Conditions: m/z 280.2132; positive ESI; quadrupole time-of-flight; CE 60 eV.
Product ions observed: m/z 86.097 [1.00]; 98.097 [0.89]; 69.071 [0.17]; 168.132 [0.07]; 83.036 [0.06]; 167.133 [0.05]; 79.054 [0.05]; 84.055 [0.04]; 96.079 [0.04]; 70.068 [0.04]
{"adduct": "[M+H]+", "neutral_mass": "279.2059", "precursor_ion": "C14H26N5O+", "formula": "C14H25N5O", "groups": "amide; primary amine; piperidine", "smiles": "CC(C)(C)C(N)C(=O)N1CCCC(Cn2cncn2)C1"}
